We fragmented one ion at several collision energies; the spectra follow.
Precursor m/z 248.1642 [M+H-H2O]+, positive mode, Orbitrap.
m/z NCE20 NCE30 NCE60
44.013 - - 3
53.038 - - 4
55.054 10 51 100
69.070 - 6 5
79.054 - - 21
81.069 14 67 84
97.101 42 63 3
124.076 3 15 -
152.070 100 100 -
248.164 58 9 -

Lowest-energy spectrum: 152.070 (C8H10NO2+) on top. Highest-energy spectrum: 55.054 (C4H7+) on top.
Interpreted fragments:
152.070 C8H10NO2+, 124.076 C7H10NO+, 97.101 C7H13+, 81.069 C6H9+, 79.054 C6H7+, 55.054 C4H7+
Which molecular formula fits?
C15H23NO3
Canonical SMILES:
CC1CCC(NC(=O)C2CC=CCC2C(=O)O)CC1
